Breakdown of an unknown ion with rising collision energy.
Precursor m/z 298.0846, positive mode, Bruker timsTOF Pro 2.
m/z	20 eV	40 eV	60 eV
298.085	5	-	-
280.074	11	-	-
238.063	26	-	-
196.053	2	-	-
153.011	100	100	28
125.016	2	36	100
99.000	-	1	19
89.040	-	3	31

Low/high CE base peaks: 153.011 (C8H6ClO+) / 125.016 (C7H6Cl+).
Question: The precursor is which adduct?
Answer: [M+H]+
Question: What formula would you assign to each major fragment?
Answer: 280.074 C14H15ClNO3+, 238.063 C12H13ClNO2+, 153.011 C8H6ClO+, 125.016 C7H6Cl+, 89.040 C7H5+
Question: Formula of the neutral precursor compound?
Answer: C14H16ClNO4
Question: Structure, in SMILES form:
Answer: Clc1c(C)cccc1C(=O)N1CCOCC1CC(=O)O
